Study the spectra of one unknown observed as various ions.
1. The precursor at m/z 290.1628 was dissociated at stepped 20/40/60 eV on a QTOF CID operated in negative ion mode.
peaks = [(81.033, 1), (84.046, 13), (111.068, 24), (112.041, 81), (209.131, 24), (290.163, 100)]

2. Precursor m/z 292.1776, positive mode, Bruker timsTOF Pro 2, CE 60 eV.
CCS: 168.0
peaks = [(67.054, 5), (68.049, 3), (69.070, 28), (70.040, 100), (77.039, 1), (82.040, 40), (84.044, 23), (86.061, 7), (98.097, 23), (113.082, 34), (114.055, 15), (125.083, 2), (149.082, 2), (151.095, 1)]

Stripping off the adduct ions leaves 291.1701 from 290.1628 as [M-H]-, 291.1703 from 292.1776 as [M+H]+.
Formula	C14H21N5O2
Fragments	from the [M+H]+ precursor, 113.082 C4H9N4+, 98.097 C6H12N+, 82.040 C3H4N3+, 70.040 C2H4N3+, 69.070 C5H9+
Smiles	CN(Cc1nnc[nH]1)C(=O)C1CC(=O)N(C2CCCC2)C1
